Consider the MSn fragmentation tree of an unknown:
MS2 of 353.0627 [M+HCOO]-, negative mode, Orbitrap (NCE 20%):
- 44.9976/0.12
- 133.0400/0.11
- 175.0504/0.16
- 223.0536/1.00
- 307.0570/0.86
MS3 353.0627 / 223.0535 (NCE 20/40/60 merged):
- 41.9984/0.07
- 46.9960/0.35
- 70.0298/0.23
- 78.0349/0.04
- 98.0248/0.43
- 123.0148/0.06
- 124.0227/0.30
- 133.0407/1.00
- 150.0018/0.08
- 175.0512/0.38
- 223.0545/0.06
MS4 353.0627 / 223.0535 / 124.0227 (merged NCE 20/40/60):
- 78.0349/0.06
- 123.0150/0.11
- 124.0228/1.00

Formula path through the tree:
C15H17N2O4S2-, minus C5H6O2S gives C10H11N2O2S-, minus C4H5NO2 gives C6H6NS-
1. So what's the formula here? C14H16N2O2S2
2. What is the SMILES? CSc1ncccc1C(=O)NCC(C)(O)c1cccs1
